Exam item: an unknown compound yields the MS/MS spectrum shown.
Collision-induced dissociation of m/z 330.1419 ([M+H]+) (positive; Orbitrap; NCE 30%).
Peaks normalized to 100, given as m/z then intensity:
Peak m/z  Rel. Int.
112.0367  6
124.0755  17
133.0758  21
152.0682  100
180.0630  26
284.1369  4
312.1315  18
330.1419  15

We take [M+H]+, so the intact neutral weighs 330.1419 - 1.0073 = 329.1346 Da.
Got 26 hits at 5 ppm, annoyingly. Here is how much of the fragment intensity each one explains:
C9H20FN5O7 -0.2 ppm, 77%
C13H15N9O2 -0.8 ppm, 100%
C15H18F3N3O2 -1.5 ppm, 100%
C12H19N5O6 +3.3 ppm, 85%
C10H16FN9O3 -4.2 ppm, 100%
The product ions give C15H18F3N3O2 and C13H15N9O2 the same support; formula: C15H18F3N3O2 (-1.5 ppm, RDBE 7).
Fragment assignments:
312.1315 C15H17F3N3O+, loss of water (H2O)
180.0630 C7H9F3NO+, loss of C8H10N2O
152.0682 C6H9F3N+, loss of C9H10N2O2
133.0758 C8H9N2+, loss of C7H10F3NO2
112.0367 C3H5F3N+, loss of C12H14N2O2
Fragment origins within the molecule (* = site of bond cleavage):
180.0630 *C1CCCN(CC(F)(F)F)C1=O
112.0367 *CN(*)CC(F)(F)F
Spectrum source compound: CCc1ccnc(C(=O)NC2CCCN(CC(F)(F)F)C2=O)c1, C15H18F3N3O2.
